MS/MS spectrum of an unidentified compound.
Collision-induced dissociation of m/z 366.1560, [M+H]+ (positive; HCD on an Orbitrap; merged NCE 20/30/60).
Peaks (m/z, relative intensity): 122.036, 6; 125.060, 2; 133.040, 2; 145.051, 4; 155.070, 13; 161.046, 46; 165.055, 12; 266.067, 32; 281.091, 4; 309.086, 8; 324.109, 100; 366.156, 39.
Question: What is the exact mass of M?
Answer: 365.1488
Question: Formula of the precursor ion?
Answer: C19H20N5O3+
Question: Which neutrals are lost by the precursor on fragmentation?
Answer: C3H6 (propene) to 324.109
Question: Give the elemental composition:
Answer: C19H19N5O3
Question: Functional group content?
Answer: methoxy, benzene ring
Question: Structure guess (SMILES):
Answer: COc1cc(OC)cc(-c2nc(-c3ccc4nnn(C(C)C)c4c3)no2)c1
Question: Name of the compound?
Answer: 6-[5-(3,5-DIMETHOXYPHENYL)-1,2,4-OXADIAZOL-3-YL]-1-(PROPAN-2-YL)-1H-1,2,3-BENZOTRIAZOLE
